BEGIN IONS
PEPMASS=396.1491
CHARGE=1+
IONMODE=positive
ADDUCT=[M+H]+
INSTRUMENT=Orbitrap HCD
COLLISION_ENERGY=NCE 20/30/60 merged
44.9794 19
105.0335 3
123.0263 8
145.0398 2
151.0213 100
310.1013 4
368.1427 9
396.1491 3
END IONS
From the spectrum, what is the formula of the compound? C20H21N5O2S. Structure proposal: c1cccc(SC)c1C(=O)N1CCN(c2ccc3nnn(C)c(=O)c3c2)CC1.
